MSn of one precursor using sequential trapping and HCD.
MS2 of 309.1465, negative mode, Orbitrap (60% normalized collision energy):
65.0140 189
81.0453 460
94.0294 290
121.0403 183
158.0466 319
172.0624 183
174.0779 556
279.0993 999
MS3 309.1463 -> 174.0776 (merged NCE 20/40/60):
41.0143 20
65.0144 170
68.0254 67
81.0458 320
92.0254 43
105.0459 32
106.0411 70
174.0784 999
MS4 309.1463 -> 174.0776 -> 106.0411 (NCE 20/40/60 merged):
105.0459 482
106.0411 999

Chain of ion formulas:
C16H17N6O- -(C8H9NO)-> C8H8N5- -(C3H4N2)-> C5H4N3-
ADDUCT: [M-H]-
FORMULA: C16H18N6O
NAME: N-[(6-ethoxypyridin-3-yl)methyl]-6-(2-methyl-1H-imidazol-1-yl)pyrimidin-4-amine
SMILES: CCOc1ccc(CNc2cc(-n3ccnc3C)ncn2)cn1
